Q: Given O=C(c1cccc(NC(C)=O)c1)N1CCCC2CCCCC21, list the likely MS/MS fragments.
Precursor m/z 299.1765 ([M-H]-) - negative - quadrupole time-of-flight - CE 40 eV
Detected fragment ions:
92.050 3 C6H6N-
133.053 6 C8H7NO-
134.060 4 C8H8NO-
229.171 6 C15H21N2-
257.166 100 C16H21N2O-
299.177 55 C18H23N2O2-
Ion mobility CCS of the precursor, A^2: 175.9
